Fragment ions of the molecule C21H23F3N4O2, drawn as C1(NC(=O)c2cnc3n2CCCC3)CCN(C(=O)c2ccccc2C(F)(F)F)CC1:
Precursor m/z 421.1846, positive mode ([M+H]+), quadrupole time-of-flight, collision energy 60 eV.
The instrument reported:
81.046: 0.05
107.025: 0.12
121.077: 0.05 "C7H9N2+"
123.092: 0.12
145.026: 0.10 "C7H4F3+"
149.072: 1.00
166.098: 0.08 "C8H12N3O+"
173.021: 0.28 "C8H4F3O+"
